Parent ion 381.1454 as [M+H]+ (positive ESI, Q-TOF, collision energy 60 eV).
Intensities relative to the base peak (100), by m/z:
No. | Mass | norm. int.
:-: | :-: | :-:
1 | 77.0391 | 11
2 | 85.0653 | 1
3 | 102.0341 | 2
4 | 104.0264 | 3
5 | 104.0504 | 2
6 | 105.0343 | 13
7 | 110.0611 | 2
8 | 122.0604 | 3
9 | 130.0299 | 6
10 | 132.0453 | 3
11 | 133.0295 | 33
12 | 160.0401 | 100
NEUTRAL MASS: 380.1372
FORMULA: C21H20N2O5
RDBE: 13
SMILES: O=C(CN1C(=O)c2ccccc2C1=O)Nc1cccc(OCC2CCCO2)c1
